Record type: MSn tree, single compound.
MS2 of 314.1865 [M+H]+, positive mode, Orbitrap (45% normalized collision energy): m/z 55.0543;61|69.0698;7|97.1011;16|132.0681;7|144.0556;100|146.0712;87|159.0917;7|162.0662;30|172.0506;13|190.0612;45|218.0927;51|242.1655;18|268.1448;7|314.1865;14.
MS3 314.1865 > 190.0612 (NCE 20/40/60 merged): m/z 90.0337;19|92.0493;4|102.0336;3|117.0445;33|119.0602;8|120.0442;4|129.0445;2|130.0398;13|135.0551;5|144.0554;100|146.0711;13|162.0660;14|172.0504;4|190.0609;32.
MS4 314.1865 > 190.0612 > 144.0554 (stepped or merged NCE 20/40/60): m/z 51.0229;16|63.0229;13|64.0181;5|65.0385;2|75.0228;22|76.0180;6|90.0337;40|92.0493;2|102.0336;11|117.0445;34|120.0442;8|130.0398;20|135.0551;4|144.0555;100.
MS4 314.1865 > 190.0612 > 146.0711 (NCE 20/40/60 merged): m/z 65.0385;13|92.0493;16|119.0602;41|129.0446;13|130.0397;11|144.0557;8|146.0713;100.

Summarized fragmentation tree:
C18H24N3O2+ -(C9H16)-> C9H8N3O2+ -(CH2O2)-> C8H6N3+
C18H24N3O2+ -(C9H16)-> C9H8N3O2+ -(CO2)-> C8H8N3+
Question: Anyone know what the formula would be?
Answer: C18H23N3O2
Question: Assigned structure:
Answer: CCOC(=O)c1nc2ccccc2nc1NC1CCC(C)CC1
